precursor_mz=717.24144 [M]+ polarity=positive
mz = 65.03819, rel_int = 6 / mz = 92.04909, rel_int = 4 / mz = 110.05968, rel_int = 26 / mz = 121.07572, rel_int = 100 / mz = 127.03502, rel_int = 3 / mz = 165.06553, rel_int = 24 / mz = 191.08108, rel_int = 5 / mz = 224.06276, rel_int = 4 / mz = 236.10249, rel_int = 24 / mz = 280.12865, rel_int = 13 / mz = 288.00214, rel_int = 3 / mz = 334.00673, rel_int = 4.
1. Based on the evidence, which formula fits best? C35H35F2N8O5S+
2. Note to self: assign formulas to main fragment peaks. 224.06276 C10H8F2N3O+, 165.06553 C8H9N2O2+, 121.07572 C7H9N2+, 110.05968 C6H8NO+, 92.04909 C6H6N+
3. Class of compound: Amino acids, peptides, and analogues
4. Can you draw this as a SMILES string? CNCC(=O)OCc1cccnc1N(C)C(=O)OC(C)[n+]1cnn(CC(O)(c2cc(F)ccc2F)C(C)c2nc(-c3ccc(C#N)cc3)cs2)c1
5. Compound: Isavuconazonium
6. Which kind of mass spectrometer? Orbitrap ID-X
7. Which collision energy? merged NCE 15/20/60
